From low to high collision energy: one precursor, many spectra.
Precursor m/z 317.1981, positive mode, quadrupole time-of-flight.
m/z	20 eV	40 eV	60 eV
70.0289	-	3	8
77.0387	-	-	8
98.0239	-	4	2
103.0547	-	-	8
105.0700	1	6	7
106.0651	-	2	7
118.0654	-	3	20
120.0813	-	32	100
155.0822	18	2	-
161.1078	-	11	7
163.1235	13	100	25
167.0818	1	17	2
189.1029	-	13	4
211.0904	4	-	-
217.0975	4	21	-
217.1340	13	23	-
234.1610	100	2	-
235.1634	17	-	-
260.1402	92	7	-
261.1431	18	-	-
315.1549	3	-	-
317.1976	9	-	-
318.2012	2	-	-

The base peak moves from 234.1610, C13H20N3O+, at the lowest energy to 120.0813, C8H10N+, at the highest.
{"adduct": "[M+H]+", "formula": "C17H24N4O2", "smiles": "O=C(NCCC(=O)N1CCN(c2ccccc2)CC1)NC1CC1"}
